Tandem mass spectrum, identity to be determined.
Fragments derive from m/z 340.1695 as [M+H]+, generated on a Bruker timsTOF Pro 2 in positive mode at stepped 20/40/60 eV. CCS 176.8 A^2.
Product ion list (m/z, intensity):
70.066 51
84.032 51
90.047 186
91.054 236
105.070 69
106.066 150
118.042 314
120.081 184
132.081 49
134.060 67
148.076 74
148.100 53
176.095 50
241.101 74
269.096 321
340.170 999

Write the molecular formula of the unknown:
C16H25N3O3S
SMILES:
CCS(=O)(=O)NCCNC(=O)c1ccc(CN2CCCC2)cc1
Identity:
N-(2-ethanesulfonamidoethyl)-4-[(pyrrolidin-1-yl)methyl]benzamide
